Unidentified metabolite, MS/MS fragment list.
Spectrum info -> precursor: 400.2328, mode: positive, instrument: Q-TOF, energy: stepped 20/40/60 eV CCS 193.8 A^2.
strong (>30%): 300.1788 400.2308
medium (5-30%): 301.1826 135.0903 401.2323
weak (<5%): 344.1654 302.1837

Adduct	[M+Na]+
Formula	C19H31N5O3
Smiles	c1(CNC(=O)N2CCCC(NC(=O)OC(C)(C)C)C2)ccc(N(C)C)nc1
